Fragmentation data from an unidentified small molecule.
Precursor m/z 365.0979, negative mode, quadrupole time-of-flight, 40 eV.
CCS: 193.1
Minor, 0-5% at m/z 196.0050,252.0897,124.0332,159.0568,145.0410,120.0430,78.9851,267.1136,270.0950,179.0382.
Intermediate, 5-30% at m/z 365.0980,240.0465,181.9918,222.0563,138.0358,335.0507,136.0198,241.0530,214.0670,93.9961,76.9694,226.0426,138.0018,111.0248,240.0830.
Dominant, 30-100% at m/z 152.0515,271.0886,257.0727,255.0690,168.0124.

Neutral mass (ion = [M-H]-): 365.0979 + 1.0073 = 366.1052 Da.
Q: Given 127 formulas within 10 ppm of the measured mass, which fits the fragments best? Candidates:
C17H19FN2O4S +0.6 ppm, 99%
C10H19FN8O2S2 -1.3 ppm, 98%
C16H17F2N4O2P -1.5 ppm, 99%
C13H18N8OS2 +1.8 ppm, 96%
Although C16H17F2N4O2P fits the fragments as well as C17H19FN2O4S does, the formula is C17H19FN2O4S (+0.6 ppm, RDBE 9).
Peak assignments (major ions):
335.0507 C15H12FN2O4S-, loss of C2H6
271.0886 C15H12FN2O2-, loss of C2H6O2S
181.9918 C7H4NO3S-, loss of C10H14FNO
168.0124 C7H6NO2S-, loss of C10H12FNO2
152.0515 C8H7FNO-, loss of C9H11NO3S
The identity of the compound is COc1ccc(CN(C)C(=O)c2ccccc2NS(C)(=O)=O)cc1F, formula C17H19FN2O4S.
